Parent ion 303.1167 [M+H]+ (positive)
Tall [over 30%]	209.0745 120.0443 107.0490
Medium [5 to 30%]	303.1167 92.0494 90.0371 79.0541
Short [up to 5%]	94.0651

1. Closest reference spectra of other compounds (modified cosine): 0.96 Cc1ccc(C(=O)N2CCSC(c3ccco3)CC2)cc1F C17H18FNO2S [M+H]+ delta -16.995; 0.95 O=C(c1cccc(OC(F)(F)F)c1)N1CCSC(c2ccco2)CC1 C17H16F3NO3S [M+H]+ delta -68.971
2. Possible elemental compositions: C10H17F3N2O5 (+1.5 ppm), C16H18N2O2S (+1.7 ppm), C11H13F3N6O (-2.9 ppm); 23 CHNOPSFCl formulas within 5 ppm
3. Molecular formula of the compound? C16H18N2O2S
4. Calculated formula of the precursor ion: C16H19N2O2S+
5. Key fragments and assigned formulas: 209.0745 C10H13N2OS+; 120.0443 C7H6NO+; 107.0490 C7H7O+; 94.0651 C6H8N+; 92.0494 C6H6N+; 90.0371 C3H8NS+; 79.0541 C6H7+
6. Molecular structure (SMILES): O=C(Cc1cccnc1)N1CCSC(c2ccco2)CC1
7. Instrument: Orbitrap ID-X
8. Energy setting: NCE 30%
